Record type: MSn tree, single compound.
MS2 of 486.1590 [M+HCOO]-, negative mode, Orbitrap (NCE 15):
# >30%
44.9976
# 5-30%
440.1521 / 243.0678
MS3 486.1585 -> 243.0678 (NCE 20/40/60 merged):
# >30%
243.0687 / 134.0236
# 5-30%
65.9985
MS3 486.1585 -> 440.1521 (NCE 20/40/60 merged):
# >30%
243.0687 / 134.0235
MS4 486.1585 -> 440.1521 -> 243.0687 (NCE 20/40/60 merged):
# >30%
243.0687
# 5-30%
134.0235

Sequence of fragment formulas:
C26H21FN5O4- -(CH2O2)-> C25H19FN5O2- -(C13H11NO)-> C12H8FN4O-
Deduce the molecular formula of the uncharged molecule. C25H20FN5O2. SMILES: c1(C(=O)NCCn2ncc3c(=O)n(Cc4ccc(F)cc4)cnc32)cccc2ccccc12.
